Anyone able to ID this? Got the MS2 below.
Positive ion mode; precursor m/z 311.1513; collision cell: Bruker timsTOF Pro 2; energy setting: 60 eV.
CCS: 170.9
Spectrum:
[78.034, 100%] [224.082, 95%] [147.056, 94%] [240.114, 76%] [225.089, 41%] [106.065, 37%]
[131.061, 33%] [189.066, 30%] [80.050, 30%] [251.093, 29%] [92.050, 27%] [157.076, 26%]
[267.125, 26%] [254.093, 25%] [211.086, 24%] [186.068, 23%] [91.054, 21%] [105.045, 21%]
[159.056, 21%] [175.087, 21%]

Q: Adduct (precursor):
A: [M+H]+
Q: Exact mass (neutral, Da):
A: 310.1430
Q: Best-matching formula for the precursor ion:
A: C17H19N4O2+
Q: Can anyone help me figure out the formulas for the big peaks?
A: 189.066 C10H9N2O2+; 131.061 C8H7N2+; 78.034 C5H4N+
Q: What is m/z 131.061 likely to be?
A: C8H7N2+
Q: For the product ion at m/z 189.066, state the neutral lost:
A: C7H10N2
Q: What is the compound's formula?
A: C17H18N4O2
Q: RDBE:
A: 11
Q: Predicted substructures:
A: amide, pyridine
Q: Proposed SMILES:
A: Cc1noc2nc(C(C)C)cc(C(=O)N(C)c3ccccn3)c12
Q: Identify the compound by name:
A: N,3-dimethyl-6-(propan-2-yl)-N-(pyridin-2-yl)-[1,2]oxazolo[5,4-b]pyridine-4-carboxamide
